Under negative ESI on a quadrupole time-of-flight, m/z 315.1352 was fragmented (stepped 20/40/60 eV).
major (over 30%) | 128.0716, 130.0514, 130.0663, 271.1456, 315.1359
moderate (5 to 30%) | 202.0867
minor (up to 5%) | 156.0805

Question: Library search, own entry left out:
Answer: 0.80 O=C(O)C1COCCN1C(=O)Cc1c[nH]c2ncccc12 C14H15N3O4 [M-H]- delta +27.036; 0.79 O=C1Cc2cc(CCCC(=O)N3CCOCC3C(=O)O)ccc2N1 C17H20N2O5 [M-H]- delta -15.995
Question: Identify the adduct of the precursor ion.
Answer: [M-H]-
Question: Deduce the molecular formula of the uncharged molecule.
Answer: C17H20N2O4
Question: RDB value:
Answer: 9
Question: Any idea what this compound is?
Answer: 4-[3-(7-methyl-1H-indol-3-yl)propanoyl]morpholine-3-carboxylic acid
Question: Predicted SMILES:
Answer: Cc1cccc2c(CCC(=O)N3CCOCC3C(=O)O)c[nH]c12
